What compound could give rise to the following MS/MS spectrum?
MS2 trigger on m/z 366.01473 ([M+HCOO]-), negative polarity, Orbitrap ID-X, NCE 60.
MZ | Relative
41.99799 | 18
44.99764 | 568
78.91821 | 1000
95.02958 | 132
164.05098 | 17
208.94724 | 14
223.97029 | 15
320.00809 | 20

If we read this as [M+HCOO]-, the neutral should be 366.01473 - 44.9982 = 321.0165 Da.
Allowing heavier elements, C15H13BrFNO fits at +0.2 ppm (RDBE 9).
Annotated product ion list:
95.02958 C6H4F-, loss of C10H10BrNO3
78.91821 Br-, loss of C16H14FNO3; bromide
Fragment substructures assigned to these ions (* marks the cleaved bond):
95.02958 *c1ccc(F)cc1
We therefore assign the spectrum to CC(NC(=O)c1ccc(F)cc1)c1ccc(Br)cc1, a compound of formula C15H13BrFNO.
